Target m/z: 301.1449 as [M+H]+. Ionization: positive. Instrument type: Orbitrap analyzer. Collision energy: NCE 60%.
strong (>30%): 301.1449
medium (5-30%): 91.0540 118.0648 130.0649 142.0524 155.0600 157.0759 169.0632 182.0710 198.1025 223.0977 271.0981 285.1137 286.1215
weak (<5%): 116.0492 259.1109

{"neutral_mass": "300.1375", "candidate_formulas": "C19H16N4 (+0.4 ppm), C13H23F3O2S (+1.8 ppm), C11H26ClN2O3P (+2.2 ppm), C16H17FN4O (-3.4 ppm); 18 CHNOPSFCl formulas within 5 ppm", "formula": "C19H16N4", "groups": "benzene ring; imidazole; pyrimidine", "smiles": "Cc1ccc(-n2c(C)nc3ncnc(-c4ccccc4)c32)cc1"}
